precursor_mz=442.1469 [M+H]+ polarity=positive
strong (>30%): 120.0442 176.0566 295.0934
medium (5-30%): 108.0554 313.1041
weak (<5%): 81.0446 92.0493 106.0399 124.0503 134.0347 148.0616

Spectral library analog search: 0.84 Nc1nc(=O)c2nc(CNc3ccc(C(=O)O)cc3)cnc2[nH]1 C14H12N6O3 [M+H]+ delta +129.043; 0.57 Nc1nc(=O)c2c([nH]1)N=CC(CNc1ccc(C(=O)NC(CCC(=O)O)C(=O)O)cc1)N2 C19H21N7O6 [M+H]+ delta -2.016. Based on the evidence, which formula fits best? C19H19N7O6. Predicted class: Organic acids and derivatives > Carboxylic acids and derivatives > Amino acids, peptides, and analogues. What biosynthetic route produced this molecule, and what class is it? Alkaloids; Pseudoalkaloids; pteridine alkaloids. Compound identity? 2-((4-((2-Amino-4-Oxo-1H-Pteridin-6-Yl)Methylamino)Benzoyl)Amino)Pentanedioic Acid. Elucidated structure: Nc1nc(=O)c2nc(CNc3ccc(C(=O)NC(CCC(=O)O)C(=O)O)cc3)cnc2[nH]1. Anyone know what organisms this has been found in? Arabidopsis thaliana, Angelica sinensis, Phaseolus vulgaris, Homo sapiens and 1 more. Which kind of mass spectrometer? Orbitrap ID-X. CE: stepped or merged NCE 15/20/60.
